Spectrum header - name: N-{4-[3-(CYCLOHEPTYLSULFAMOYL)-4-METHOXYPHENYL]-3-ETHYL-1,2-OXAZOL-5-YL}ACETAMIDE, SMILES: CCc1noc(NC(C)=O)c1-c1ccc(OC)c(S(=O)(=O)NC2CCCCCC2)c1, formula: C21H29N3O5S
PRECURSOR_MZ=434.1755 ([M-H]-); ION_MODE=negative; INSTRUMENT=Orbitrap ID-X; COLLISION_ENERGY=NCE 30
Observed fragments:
41.9983,16 = CNO-|267.0933,2|283.0882,2|293.0964,5 = C14H17N2O3S-|295.0882,4|334.1354,8 = C17H22N2O3S-|349.1588,31 = C18H25N2O3S-|364.1096,8 = C17H20N2O5S-|377.1413,8|392.1646,100 = C19H26N3O4S-|434.1752,18 = C21H28N3O5S-.
